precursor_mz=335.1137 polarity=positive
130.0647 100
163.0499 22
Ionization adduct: [M+H]+. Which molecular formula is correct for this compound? C18H14N4O3. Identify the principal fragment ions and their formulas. 163.0499 C8H7N2O2+; 130.0647 C9H8N+. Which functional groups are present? imide; nitrile; urea; benzene ring. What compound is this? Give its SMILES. CC(NC(=O)Nc1ccc2c(c1)C(=O)NC2=O)c1ccc(C#N)cc1. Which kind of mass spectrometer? Orbitrap ID-X. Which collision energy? NCE 45.
